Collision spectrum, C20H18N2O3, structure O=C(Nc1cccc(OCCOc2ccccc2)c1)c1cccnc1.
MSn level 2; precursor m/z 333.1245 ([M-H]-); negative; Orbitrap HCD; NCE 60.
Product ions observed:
```text
41.998 / 42 <CNO->
93.034 / 263 <C6H5O->
134.025 / 999 <C7H4NO2->
157.053 / 22
160.041 / 21 <C9H6NO2->
168.045 / 63
169.053 / 27
183.056 / 42 <C11H7N2O->
211.052 / 448 <C12H7N2O2->
212.059 / 26 <C12H8N2O2->
```
